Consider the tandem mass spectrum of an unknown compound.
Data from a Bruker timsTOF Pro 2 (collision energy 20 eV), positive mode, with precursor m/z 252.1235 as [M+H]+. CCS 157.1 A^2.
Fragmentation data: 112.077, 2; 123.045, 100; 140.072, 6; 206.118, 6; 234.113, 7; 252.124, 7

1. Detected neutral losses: H2O (water) to 234.113, CH2O2 (formic acid (or H2O + CO)) to 206.118
2. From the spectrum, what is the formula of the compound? C13H17NO4
3. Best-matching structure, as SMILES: CCc1ccc(C(=O)NC2CCC(C(=O)O)C2)o1
4. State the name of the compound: 3-(5-ethylfuran-2-amido)cyclopentane-1-carboxylic acid
